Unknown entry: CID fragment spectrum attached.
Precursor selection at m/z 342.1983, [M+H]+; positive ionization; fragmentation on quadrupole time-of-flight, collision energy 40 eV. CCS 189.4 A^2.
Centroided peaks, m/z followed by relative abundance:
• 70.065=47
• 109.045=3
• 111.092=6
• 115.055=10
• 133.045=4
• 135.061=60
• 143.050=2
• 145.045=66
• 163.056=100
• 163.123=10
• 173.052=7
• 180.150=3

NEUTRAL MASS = 341.1903
PRECURSOR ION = C20H25FN3O+
FRAGMENTS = 163.123 C10H15N2+, 163.056 C10H8FO+, 145.045 C10H6F+, 135.061 C9H8F+, 133.045 C9H6F+, 115.055 C9H7+, 111.092 C6H11N2+, 70.065 C4H8N+
DIAGNOSTIC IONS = 109.045 = fluorobenzyl, 70.065 = pyrrolinium (proline/pyrrolidine immonium)
FORMULA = C20H24FN3O
RDBE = 10
GROUPS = amide, benzene ring, pyrrolidine, pyrazole, aryl fluoride
SMILES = Cc1nn(C)c(C)c1C1CCCN1C(=O)C1CC1c1ccc(F)cc1
NAME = 4-{1-[2-(4-fluorophenyl)cyclopropanecarbonyl]pyrrolidin-2-yl}-1,3,5-trimethyl-1H-pyrazole
